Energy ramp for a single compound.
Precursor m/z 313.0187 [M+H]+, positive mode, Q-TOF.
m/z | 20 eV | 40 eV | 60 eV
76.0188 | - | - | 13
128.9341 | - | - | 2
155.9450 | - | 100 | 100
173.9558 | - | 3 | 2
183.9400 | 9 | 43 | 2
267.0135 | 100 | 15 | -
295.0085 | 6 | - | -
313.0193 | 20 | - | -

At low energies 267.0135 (C11H12BrN2O+) dominates the spectrum; 155.9450 (C5H3BrN+) does so at high energies.
Fragments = 267.0135 C11H12BrN2O+; 183.9400 C6H3BrNO+; 155.9450 C5H3BrN+; 76.0188 C5H2N+
Formula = C12H13BrN2O3
Smiles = c1cc(C(=O)N2CCCCC2C(=O)O)ncc1Br
